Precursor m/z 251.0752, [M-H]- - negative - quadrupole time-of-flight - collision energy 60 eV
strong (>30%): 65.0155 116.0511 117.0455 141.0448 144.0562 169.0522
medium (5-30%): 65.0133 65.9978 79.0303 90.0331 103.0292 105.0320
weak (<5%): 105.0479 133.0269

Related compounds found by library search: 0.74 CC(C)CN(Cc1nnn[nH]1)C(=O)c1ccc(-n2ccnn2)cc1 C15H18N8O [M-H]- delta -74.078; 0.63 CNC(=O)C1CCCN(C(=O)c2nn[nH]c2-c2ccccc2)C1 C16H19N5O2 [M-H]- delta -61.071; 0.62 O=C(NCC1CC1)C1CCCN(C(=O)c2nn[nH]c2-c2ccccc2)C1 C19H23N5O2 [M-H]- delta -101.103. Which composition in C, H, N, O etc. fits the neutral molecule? C11H10F2N4O. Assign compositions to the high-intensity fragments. 169.0522 C9H5N4-, 144.0562 C8H6N3-, 79.0303 C4H3N2-, 65.9978 C3NO-, 65.0133 C3HN2-. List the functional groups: amide; pyridine; pyrazole. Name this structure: N-(2,2-difluoroethyl)-5-(pyridin-4-yl)-1H-pyrazole-3-carboxamide. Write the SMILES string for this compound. O=C(NCC(F)F)c1cc(-c2ccncc2)[nH]n1.
